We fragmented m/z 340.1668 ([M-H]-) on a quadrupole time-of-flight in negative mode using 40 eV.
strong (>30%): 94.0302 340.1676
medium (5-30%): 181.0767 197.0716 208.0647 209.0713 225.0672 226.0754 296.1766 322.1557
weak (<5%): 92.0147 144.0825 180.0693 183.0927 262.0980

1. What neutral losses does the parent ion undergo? H2O (water) to 322.1557
2. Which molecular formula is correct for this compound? C19H23N3O3
3. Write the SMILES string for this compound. CC1CN(Cc2ccccc2NC(=O)c2cccnc2O)CC(C)O1
